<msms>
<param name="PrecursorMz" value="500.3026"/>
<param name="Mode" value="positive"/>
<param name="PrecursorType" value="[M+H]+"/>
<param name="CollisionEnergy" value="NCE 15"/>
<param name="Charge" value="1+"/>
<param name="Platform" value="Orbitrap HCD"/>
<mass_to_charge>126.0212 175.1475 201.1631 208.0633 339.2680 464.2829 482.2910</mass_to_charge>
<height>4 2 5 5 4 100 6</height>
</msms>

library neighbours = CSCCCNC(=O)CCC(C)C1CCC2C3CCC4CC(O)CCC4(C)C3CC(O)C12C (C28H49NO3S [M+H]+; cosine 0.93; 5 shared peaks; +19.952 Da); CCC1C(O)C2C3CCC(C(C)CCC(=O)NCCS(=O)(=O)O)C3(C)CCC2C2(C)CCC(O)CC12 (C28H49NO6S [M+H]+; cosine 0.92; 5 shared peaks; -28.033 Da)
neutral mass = 499.2968
formula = C26H45NO6S
precursor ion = C26H46NO6S+
fragments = 482.2910 C26H44NO5S+, 464.2829 C26H42NO4S+, 339.2680 C24H35O+, 208.0633 C7H14NO4S+, 201.1631 C15H21+, 126.0212 C2H8NO3S+
neutral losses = H2O (water) to 482.2910; H4O2 (two waters) to 464.2829
smiles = CC(CCC(=O)NCCS(=O)(=O)O)C1CCC2C3C(O)CC4CC(O)CCC4(C)C3CCC12C
main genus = Homo
